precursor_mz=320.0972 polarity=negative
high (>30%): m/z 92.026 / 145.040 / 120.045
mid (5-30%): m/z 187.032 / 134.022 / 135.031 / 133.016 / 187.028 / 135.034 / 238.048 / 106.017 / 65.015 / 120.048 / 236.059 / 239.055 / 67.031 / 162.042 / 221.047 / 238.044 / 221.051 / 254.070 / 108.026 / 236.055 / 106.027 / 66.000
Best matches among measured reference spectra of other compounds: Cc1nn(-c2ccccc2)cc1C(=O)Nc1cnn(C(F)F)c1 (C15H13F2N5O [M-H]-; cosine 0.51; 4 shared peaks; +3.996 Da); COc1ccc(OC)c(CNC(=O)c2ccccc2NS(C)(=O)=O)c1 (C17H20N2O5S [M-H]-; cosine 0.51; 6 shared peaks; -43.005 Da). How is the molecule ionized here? [M-H]-. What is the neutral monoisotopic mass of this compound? 321.1037. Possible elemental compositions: C14H13F2N5O2 (+2.3 ppm), C10H19ClF3N3O3 (-6.9 ppm), C10H22Cl2FN3O3 (+7.0 ppm), C13H23NO4S2 (-7.4 ppm); 51 CHNOPSFCl formulas within 10 ppm. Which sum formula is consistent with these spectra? C14H13F2N5O2. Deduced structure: [nH]1ncc2c(=O)nc(N(C)Cc3ccc(OC(F)F)cc3)[nH]c12. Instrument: Bruker timsTOF Pro 2. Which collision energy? 60 eV. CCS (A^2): 177.0.
